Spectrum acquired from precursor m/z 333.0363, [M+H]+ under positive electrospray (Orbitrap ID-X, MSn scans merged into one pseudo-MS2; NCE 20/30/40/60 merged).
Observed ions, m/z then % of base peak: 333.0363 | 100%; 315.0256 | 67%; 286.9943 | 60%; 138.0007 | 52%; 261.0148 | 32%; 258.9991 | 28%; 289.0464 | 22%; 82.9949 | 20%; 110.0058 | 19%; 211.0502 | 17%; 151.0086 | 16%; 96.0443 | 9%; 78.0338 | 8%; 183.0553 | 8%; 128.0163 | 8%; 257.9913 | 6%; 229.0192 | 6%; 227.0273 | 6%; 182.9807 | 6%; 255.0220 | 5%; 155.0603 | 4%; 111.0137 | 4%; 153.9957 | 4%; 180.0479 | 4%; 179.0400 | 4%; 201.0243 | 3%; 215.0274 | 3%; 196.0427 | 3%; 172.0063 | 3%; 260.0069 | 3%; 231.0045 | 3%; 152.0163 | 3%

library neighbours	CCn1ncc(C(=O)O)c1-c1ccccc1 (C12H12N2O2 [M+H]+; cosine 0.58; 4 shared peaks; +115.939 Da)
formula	C15H12N2O3S2
precursor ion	C15H13N2O3S2+
rdbe	11
smiles	CCOc1ccc2nc(Sc3ncccc3C(=O)O)sc2c1
